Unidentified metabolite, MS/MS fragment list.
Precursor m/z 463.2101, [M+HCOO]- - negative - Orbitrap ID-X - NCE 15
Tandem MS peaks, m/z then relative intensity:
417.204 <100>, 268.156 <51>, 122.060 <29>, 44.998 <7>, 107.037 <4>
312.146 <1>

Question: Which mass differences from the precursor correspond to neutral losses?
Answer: CH2O2 (formic acid from the adduct) to 417.204
Question: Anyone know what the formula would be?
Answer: C23H26N6O2
Question: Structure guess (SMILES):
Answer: COc1ccccc1NC(=O)Nc1cccc(-c2ccc(N3CCN(C)CC3)nn2)c1
